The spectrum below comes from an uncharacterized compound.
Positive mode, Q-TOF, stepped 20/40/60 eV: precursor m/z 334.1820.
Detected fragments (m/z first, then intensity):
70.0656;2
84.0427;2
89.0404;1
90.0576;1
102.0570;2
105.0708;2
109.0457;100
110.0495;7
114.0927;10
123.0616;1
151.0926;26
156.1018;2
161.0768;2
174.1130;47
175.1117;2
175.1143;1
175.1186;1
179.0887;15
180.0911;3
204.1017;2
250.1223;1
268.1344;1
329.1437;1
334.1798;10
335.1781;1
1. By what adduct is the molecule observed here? [M+H-H2O]+
2. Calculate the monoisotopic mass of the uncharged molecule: 351.1846
3. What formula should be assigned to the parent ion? C19H25FNO3+
4. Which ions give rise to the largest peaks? 174.1130 C8H16NO3+, 151.0926 C10H12F+, 109.0457 C7H6F+
5. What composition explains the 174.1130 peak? C8H16NO3+
6. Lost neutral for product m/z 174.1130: C11H9F
7. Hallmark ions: 109.0457 = fluorobenzyl
8. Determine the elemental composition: C19H26FNO4
9. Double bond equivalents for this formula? 7
10. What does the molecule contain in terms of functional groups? carboxylic acid, amide, benzene ring, aryl fluoride
11. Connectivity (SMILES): C1CC(N(CCC(=O)O)C(=O)C(C)CCc2ccccc2F)CCO1
